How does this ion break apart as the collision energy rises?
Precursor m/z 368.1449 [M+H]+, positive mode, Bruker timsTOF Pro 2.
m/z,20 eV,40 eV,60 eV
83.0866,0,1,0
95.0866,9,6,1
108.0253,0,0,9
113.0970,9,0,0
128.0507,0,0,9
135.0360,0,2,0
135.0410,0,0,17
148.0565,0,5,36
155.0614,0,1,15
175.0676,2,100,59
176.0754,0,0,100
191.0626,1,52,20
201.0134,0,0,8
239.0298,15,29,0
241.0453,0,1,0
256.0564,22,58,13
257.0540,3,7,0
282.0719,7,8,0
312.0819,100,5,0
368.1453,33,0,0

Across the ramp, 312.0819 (C13H15FN3O3S+) is the base peak at the low end and 176.0754 (C7H14NO2S+) at the high end.
fragments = 312.0819 C13H15FN3O3S+; 256.0564 C10H11FN3O2S+; 239.0298 C10H8FN2O2S+; 176.0754 C7H14NO2S+; 175.0676 C10H8FN2+
formula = C17H22FN3O3S
smiles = Cc1cnn(-c2ccc(S(=O)(=O)NC3CCOC(C)(C)C3)cc2F)c1
